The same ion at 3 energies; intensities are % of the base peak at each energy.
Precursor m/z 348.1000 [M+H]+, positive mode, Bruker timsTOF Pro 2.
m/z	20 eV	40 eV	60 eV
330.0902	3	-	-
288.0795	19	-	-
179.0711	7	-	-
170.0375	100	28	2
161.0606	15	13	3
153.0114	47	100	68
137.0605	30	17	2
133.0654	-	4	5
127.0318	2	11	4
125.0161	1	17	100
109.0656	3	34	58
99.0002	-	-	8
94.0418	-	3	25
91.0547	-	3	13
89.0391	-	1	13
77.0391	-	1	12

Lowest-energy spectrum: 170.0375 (C8H9ClNO+) on top. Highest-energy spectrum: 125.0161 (C7H6Cl+) on top.
Formula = C18H18ClNO4
Smiles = COc1cccc(C(CC(=O)O)NC(=O)c2cccc(C)c2Cl)c1
